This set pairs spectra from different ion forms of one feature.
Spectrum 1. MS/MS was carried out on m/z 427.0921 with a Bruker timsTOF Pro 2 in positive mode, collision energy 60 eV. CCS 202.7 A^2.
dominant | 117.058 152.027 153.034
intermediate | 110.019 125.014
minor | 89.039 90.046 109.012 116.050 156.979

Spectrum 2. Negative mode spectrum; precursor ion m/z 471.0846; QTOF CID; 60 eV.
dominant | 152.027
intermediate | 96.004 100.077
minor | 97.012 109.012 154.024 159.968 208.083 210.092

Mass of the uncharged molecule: 426.0848 from 427.0921 as [M+H]+; 426.0864 from 471.0846 as [M+HCOO]-.
{"formula": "C19H23ClN2O3S2", "fragments": "from the [M+H]+ precursor, 152.027 C8H7ClN+; 117.058 C8H7N+; 110.019 C6H6S+", "smiles": "CC(C)(C)C(=O)NCCc1ccc(S(=O)(=O)N2CCc3c(Cl)cccc32)s1"}
